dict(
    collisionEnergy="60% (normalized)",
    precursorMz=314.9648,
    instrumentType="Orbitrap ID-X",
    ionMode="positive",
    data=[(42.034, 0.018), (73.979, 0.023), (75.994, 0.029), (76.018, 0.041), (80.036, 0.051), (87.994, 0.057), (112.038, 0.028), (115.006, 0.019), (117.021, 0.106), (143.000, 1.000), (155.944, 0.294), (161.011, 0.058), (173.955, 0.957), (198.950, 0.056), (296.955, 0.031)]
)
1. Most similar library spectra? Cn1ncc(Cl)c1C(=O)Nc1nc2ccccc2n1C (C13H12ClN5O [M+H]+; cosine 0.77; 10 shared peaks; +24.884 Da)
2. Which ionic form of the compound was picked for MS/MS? [M+H]+
3. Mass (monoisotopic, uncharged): 313.9570
4. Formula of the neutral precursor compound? C10H8BrClN4O
5. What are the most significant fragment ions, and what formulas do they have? 296.955 C10H7BrClN4+, 198.950 C6H4BrN2O+, 80.036 C4H4N2+, 76.018 C5H2N+
6. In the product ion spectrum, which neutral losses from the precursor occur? H2O (water) to 296.955
7. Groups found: amide; pyridine; pyrazole; aryl chloride; aryl bromide
8. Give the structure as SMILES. c1(Br)ccc(NC(=O)c2c(Cl)cnn2C)nc1
